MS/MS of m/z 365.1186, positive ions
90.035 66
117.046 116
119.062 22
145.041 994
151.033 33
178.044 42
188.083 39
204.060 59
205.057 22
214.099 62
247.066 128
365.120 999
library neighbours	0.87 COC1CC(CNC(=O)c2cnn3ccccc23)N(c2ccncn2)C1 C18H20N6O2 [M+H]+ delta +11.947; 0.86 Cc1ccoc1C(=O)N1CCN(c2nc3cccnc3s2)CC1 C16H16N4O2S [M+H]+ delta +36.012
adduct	[M+H]+
formula	C18H16N6OS
fragments	247.066 C11H11N4OS+, 214.099 C12H12N3O+, 204.060 C10H10N3S+, 145.041 C8H5N2O+, 117.046 C7H5N2+
groups	amide, pyridine, piperazine, thiophene, imidazole, pyrimidine
smiles	O=C(c1cnc2ccccn12)N1CCN(c2ncnc3ccsc23)CC1
instrument	Bruker timsTOF Pro 2
collision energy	20/40/60 eV combined
ccs	188.0
